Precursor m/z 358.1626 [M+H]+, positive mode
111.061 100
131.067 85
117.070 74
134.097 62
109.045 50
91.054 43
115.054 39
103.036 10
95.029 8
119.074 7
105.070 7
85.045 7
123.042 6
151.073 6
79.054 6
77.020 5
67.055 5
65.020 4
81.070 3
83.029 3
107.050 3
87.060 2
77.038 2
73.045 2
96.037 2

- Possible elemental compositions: C14H28ClNO7 (-0.3 ppm), C18H22F3NO3 (+0.4 ppm), C14H32NO3PS2 (-2.2 ppm), C14H29FNO4PS (+4.0 ppm), C13H23N7O3S (-8.4 ppm); 60 CHNOPSFCl formulas within 10 ppm
- Suggest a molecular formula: C18H22F3NO3
- Structure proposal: CC(CNC(=O)C1CCCC(C(F)(F)F)C1)(C(=O)O)c1ccccc1
- MS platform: Bruker timsTOF Pro 2
- CE: 60 eV
- CCS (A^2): 176.8
